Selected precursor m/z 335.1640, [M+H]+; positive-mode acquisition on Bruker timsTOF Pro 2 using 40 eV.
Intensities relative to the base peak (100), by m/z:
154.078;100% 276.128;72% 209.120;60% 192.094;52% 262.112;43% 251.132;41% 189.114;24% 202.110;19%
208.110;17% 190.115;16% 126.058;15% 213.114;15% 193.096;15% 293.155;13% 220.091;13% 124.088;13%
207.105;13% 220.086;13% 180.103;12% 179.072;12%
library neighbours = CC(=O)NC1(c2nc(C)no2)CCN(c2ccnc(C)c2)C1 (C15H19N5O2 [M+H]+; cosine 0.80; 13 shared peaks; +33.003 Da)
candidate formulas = C15H19FN6O2 (+4.1 ppm), C12H23ClF4N4 (+5.9 ppm), C12H23FN6O2S (-6.0 ppm), C12H20F6N4 (-7.5 ppm), C18H18N6O (+7.5 ppm); 45 CHNOPSFCl formulas within 10 ppm
formula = C15H19FN6O2
fragments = 276.128 C13H15FN5O+, 209.120 C10H14FN4+, 154.078 C7H9FN3+
groups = amide; pyrrolidine; pyrimidine; aryl fluoride
smiles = C1CC(NC(C)=O)(c2nc(C)no2)CN1c1ncnc(CC)c1F
